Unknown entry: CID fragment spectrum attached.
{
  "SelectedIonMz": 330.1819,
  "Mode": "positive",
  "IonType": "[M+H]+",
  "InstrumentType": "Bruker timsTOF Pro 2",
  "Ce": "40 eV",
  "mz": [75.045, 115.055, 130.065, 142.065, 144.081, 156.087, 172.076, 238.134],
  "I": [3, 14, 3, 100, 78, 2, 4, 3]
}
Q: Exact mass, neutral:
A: 329.1739
Q: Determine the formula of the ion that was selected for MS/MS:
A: C18H24N3O3+
Q: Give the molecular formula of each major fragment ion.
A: 238.134 C15H16N3+; 144.081 C10H10N+; 142.065 C10H8N+; 130.065 C9H8N+; 75.045 C3H7O2+
Q: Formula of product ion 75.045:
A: C3H7O2+
Q: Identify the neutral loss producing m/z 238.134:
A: C3H8O3
Q: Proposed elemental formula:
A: C18H23N3O3
Q: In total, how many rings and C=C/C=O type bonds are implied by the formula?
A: 9
Q: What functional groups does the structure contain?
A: amide, methoxy, tertiary amine, benzene ring, pyridine, piperazine
Q: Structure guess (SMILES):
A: COC(OC)C(=O)N1CCN(Cc2cnc3ccccc3c2)CC1
Q: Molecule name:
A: 2,2-dimethoxy-1-{4-[(quinolin-3-yl)methyl]piperazin-1-yl}ethan-1-one
